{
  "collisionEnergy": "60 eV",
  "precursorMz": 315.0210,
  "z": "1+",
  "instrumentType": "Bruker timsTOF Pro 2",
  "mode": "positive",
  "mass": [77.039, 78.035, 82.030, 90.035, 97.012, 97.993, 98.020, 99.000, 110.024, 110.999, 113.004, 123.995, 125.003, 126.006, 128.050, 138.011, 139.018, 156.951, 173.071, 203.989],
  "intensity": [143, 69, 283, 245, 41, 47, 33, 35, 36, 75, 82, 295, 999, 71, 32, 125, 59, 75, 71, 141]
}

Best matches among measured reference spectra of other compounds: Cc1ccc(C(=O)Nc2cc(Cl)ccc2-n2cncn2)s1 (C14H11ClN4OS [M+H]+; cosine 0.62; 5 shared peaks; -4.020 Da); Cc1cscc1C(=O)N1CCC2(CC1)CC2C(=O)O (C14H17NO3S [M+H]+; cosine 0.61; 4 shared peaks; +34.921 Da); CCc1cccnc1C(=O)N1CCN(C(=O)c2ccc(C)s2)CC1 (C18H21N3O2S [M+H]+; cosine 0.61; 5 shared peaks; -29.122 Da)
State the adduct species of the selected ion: [M+H]+
Possible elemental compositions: C10H5ClF2N6O2 (+2.1 ppm), C12H11ClN2O4S (+2.9 ppm), C11H11N2O5PS (+3.5 ppm), C9H10Cl2F2N4O2 (-3.7 ppm), C12H5F3N2O5 (-4.2 ppm); 95 CHNOPSFCl formulas within 10 ppm
Neutral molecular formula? C12H11ClN2O4S
Exercise: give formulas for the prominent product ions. 203.989 C7H7ClNO2S+, 123.995 C6H3ClN+, 90.035 C6H4N+, 82.030 C4H4NO+, 77.039 C6H5+
What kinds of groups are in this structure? amide, sulfone, benzene ring, aryl chloride
Canonical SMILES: Cc1cc(C(=O)Nc2ccc(Cl)c(S(C)(=O)=O)c2)on1
Identify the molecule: N-(4-chloro-3-methanesulfonylphenyl)-3-methyl-1,2-oxazole-5-carboxamide
